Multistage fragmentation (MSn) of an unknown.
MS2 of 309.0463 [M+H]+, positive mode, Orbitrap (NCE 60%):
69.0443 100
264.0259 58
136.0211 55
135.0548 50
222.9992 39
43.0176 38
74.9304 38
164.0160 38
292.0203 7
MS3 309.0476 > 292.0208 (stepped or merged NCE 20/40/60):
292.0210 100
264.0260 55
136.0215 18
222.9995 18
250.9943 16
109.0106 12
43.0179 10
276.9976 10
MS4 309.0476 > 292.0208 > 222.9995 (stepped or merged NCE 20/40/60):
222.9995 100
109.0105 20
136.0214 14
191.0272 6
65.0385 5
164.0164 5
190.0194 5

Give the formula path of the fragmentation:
C12H13N4O2S2+ -(H3N)-> C12H10N3O2S2+
formula: C12H12N4O2S2
smiles: Cc1nnc(SCC(=O)Nc2oc(C)c(C)c2C#N)s1
